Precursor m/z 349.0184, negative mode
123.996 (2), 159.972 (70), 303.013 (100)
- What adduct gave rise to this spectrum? [M+HCOO]-
- What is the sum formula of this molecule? C12H14Cl2N2OS
- Deduce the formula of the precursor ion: C13H15Cl2N2O3S-
- Which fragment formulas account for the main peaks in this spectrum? 303.013 C12H13Cl2N2OS-; 159.972 C6H4Cl2N-
- Proposed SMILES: S=C(NCC1CCCO1)Nc1ccc(Cl)c(Cl)c1
- Instrument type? Orbitrap ID-X, MSn scans merged into one pseudo-MS2
- Which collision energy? merged NCE 15/20/40/60
